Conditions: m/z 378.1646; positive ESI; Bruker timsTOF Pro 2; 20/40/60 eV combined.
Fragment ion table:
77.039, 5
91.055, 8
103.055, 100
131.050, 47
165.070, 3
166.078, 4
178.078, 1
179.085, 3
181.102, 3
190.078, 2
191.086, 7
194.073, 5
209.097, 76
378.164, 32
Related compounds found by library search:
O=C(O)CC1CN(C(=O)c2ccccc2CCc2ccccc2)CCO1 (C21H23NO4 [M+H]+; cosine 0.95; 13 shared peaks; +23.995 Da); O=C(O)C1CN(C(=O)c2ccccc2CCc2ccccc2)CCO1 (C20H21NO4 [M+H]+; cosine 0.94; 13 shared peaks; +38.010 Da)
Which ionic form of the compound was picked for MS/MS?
[M+H]+
Deduce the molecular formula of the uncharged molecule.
C22H23N3OS
Characteristic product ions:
91.055 = benzyl/tropylium, 77.039 = phenyl
Present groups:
amide, benzene ring, piperazine, thiazole
State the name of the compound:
1-[2-(2-phenylethyl)benzoyl]-4-(1,3-thiazol-2-yl)piperazine
What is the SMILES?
O=C(c1ccccc1CCc1ccccc1)N1CCN(c2nccs2)CC1
